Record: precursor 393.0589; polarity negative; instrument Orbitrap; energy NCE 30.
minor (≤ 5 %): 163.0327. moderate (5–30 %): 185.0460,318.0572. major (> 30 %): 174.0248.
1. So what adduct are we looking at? [M-H]-
2. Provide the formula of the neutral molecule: C18H14N6OS2
3. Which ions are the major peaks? 174.0248 C9H6N2S-
4. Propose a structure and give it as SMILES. O=C(Nc1nc(-c2ccccc2)cs1)c1ccc(-n2nnnc2SC)cc1
